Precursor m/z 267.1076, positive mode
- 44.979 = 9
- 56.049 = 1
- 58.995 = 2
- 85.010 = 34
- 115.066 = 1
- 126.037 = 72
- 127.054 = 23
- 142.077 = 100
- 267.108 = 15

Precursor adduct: [M+H]+
Give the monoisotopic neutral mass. 266.1001
Which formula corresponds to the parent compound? C12H15FN4S
Key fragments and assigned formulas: 142.077 C6H9FN3+; 126.037 C6H8NS+
In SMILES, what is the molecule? CCc1ncnc(NCc2sc(C)nc2C)c1F
Which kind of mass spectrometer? Orbitrap ID-X
Collision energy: NCE 20/30/60 merged
